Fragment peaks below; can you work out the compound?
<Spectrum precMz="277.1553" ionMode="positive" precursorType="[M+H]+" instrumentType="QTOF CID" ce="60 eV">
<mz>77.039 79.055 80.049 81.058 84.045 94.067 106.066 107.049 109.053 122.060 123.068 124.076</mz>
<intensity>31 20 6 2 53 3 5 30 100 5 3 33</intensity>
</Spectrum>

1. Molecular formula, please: C15H20N2O3
2. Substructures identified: amide, lactam, benzene ring
3. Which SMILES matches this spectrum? Cc1cc(NC(=O)C2CCC(=O)N2)ccc1OC(C)C
